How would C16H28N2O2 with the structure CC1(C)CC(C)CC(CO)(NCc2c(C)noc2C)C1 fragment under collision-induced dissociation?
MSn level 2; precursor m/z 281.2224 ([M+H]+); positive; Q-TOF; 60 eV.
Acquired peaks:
intense (> 30 %): 68.0498
moderate (5–30 %): 67.0547, 77.0389, 79.0545, 81.0700, 82.0652, 93.0701, 95.0857, 110.0602
faint (≤ 5 %): 91.0546
CCS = 167.8
